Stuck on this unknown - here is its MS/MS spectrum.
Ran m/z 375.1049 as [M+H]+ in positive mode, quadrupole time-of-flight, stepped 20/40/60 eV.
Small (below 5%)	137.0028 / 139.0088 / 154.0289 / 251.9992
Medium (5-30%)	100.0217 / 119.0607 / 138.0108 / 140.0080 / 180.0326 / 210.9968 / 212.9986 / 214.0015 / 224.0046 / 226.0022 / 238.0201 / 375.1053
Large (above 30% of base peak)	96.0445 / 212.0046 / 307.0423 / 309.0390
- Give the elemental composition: C18H19ClN4OS
- Proposed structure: Cc1cc(CSc2nnc(-c3ccccc3Cl)n2C2CCCC2)on1
